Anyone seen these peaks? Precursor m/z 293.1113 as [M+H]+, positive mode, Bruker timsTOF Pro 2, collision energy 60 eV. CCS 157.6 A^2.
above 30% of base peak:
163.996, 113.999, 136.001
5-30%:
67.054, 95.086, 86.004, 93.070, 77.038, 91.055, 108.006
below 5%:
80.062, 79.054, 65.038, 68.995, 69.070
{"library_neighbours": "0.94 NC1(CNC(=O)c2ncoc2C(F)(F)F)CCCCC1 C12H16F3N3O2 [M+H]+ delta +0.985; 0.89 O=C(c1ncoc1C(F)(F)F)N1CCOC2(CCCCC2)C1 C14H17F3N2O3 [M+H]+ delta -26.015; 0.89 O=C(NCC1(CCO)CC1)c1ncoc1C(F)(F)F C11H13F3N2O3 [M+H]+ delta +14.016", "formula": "C12H15F3N2O3", "name": "N-[(5,5-dimethyloxolan-2-yl)methyl]-5-(trifluoromethyl)-1,3-oxazole-4-carboxamide", "smiles": "O1C(CNC(=O)c2ncoc2C(F)(F)F)CCC1(C)C"}
